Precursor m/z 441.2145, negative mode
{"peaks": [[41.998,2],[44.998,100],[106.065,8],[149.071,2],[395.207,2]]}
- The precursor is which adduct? [M+HCOO]-
- Give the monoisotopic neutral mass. 396.2161
- Which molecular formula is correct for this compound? C22H28N4O3
- Which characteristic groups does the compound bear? tertiary amine; urea; benzene ring; piperazine
- Predicted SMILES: Cc1ccc(NC(=O)NCC(c2ccc3c(c2)OCO3)N2CCN(C)CC2)cc1
- Instrument: Orbitrap ID-X
- Energy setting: NCE 20
